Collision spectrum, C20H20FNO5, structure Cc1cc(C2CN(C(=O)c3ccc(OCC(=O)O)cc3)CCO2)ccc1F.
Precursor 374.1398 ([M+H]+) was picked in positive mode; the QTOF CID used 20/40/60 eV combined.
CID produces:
  179.0344; 100
  121.0290; 52
  374.1407; 24
  222.0931; 14
  93.0343; 6
  137.0403; 5
  196.0691; 4
  287.1086; 4
  178.1032; 3
  241.1030; 2
CCS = 193.9
